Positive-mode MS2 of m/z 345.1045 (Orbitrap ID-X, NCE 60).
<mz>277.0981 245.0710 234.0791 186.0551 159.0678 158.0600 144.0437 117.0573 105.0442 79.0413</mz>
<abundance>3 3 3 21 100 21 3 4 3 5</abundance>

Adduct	[M+H]+
Formula	C18H14F2N2O3
Groups	amide, methoxy, benzene ring, pyridine
Smiles	COc1ccc2nccc(C(=O)Nc3cccc(OC(F)F)c3)c2c1
